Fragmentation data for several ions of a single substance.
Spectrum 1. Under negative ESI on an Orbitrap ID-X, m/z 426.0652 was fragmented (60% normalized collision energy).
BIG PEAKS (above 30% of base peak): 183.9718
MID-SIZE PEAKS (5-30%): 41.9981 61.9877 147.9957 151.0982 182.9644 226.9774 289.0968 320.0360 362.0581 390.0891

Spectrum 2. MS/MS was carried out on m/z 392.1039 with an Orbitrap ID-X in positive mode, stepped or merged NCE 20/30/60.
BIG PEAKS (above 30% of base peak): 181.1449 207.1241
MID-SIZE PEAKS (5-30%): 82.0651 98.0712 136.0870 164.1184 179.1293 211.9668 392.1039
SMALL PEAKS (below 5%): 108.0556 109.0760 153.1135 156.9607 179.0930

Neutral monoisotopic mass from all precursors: 391.0958 from 426.0652 as [M+Cl]-, 391.0966 from 392.1039 as [M+H]+.
Anyone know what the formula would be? C18H19Cl2N5O. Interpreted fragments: from the [M+H]+ precursor, 207.1241 C10H15N4O+, 181.1449 C9H17N4+, 164.1184 C9H14N3+, 136.0870 C7H10N3+, 82.0651 C5H8N+. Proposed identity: 4,5-dichloro-2-[4-(4-ethyl-4H-1,2,4-triazol-3-yl)piperidine-1-carbonyl]-1H-indole. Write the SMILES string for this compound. CCn1cnnc1C1CCN(C(=O)c2cc3c(Cl)c(Cl)ccc3[nH]2)CC1.
